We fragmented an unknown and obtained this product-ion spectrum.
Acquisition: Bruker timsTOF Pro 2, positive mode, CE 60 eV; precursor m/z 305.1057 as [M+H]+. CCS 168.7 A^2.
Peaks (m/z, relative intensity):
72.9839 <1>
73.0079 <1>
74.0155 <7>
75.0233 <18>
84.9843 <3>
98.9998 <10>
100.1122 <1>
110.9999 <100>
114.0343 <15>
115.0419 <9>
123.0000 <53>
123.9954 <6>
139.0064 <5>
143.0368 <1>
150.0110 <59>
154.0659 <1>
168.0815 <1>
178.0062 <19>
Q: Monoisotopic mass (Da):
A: 304.0979
Q: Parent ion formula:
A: C16H18ClN2O2+
Q: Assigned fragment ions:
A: 178.0062 C9H5ClNO+; 150.0110 C8H5ClN+; 110.9999 C6H4Cl+
Q: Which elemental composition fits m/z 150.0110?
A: C8H5ClN+
Q: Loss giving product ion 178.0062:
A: C7H13NO
Q: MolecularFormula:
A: C16H17ClN2O2
Q: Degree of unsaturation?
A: 9
Q: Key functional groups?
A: amide; benzene ring; aryl chloride
Q: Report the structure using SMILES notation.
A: C=C(C)CN(CC)C(=O)c1conc1-c1ccc(Cl)cc1
Q: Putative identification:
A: 3-(4-chlorophenyl)-N-ethyl-N-(2-methylprop-2-en-1-yl)-1,2-oxazole-4-carboxamide
